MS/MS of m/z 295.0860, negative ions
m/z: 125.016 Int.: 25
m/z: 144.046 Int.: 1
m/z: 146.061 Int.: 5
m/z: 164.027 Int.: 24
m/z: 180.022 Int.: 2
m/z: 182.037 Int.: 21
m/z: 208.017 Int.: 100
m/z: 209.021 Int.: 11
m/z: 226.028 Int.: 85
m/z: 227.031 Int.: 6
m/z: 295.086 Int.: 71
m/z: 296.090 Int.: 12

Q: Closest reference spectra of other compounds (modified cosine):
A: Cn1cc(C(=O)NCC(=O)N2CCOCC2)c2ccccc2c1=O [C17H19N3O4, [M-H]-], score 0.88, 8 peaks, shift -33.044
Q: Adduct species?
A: [M-H]-
Q: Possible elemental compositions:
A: C14H17ClN2O3 (+1.7 ppm), C10H15F3N4OS (+4.8 ppm), C14H17ClF4 (-7.5 ppm), C12H16ClF3N2O (+10.0 ppm); 42 CHNOPSFCl formulas within 10 ppm
Q: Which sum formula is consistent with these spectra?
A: C14H17ClN2O3
Q: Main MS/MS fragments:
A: 208.017 C10H7ClNO2-; 164.027 C9H7ClN-; 125.016 C7H6Cl-
Q: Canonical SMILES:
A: Cc1cc(C(=O)NCC(=O)N2CCOCC2)ccc1Cl
Q: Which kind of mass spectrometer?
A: Bruker timsTOF Pro 2
Q: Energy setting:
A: 20/40/60 eV combined
Q: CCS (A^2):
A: 170.8
